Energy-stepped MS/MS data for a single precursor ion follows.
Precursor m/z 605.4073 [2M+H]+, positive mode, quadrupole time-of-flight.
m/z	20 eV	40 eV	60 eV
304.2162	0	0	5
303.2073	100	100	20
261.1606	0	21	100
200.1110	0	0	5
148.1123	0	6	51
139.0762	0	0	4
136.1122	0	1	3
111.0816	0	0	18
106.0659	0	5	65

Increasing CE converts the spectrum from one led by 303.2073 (C18H27N2O2+) to one led by 261.1606 (C15H21N2O2+).
Determine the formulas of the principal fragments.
303.2073 C18H27N2O2+; 261.1606 C15H21N2O2+; 148.1123 C10H14N+; 111.0816 C7H11O+; 106.0659 C7H8N+
Deduce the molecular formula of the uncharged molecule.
C18H26N2O2
What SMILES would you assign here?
CC(C)Nc1cccc(CNC(=O)C2(C)CC3CCC2O3)c1
